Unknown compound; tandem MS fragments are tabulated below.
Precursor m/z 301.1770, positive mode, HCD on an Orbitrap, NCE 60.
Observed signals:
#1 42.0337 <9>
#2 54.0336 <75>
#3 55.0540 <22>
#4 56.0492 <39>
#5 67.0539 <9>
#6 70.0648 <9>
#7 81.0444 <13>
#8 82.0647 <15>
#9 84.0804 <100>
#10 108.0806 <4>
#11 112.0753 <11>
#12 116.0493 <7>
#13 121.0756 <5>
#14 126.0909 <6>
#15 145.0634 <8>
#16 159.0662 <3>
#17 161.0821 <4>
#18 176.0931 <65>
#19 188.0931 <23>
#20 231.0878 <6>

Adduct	[M+H]+
Formula	C15H20N6O
Smiles	CC(=O)N1CCC(Nc2ccc3nnc(C4CC4)n3n2)CC1
